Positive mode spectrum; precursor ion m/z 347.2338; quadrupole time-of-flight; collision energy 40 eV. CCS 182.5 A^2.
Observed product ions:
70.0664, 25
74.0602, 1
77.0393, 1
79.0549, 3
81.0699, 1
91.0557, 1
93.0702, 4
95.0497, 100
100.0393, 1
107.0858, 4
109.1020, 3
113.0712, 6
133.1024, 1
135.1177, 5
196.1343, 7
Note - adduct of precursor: [M+H]+. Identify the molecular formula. C20H30N2O3. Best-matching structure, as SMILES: Cc1ccc(CN(C(=O)NC2CCOC3(CCCCC3)C2)C2CC2)o1. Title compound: 3-cyclopropyl-3-[(5-methylfuran-2-yl)methyl]-1-{1-oxaspiro[5.5]undecan-4-yl}urea.
